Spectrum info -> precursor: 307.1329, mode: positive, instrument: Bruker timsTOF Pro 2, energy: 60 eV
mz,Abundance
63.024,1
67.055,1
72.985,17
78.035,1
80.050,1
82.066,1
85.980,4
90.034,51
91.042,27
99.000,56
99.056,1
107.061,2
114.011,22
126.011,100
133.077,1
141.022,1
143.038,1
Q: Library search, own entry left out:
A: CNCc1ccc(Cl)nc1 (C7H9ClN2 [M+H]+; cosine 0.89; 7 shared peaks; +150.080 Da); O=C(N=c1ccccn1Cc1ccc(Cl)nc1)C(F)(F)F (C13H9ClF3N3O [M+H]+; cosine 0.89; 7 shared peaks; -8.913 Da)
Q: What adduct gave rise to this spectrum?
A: [M+H]+
Q: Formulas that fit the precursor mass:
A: C15H19ClN4O (+2.9 ppm), C9H21ClF2N4O3 (-4.6 ppm), C14H23ClO5 (+7.3 ppm); 41 CHNOPSFCl formulas within 10 ppm
Q: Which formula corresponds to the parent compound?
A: C15H19ClN4O
Q: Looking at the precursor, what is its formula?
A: C15H20ClN4O+
Q: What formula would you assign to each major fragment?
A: 126.011 C6H5ClN+; 91.042 C6H5N+; 90.034 C6H4N+
Q: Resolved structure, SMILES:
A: Cn1cc(OC2CCCC2NCc2ccncc2Cl)cn1
